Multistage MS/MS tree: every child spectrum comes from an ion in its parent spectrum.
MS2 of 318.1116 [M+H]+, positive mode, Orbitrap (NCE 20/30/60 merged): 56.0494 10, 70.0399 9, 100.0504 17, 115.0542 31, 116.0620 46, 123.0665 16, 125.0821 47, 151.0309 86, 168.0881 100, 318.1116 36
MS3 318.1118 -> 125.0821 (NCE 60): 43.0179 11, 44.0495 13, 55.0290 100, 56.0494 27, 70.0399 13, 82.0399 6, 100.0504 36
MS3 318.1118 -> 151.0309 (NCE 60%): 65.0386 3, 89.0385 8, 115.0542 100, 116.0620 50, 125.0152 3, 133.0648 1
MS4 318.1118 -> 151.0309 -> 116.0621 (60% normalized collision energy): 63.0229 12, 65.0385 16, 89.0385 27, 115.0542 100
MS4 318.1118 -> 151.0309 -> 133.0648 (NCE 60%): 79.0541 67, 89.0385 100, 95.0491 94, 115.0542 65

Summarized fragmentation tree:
C15H17ClN5O+ -(C10H8ClNO)-> C5H9N4+
C15H17ClN5O+ -(C6H9N5O)-> C9H8Cl+ -(Cl)-> C9H8+
{"formula": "C15H16ClN5O", "smiles": "N1(C(=O)NC2CCc3c(Cl)cccc32)CCn2cnnc2C1"}
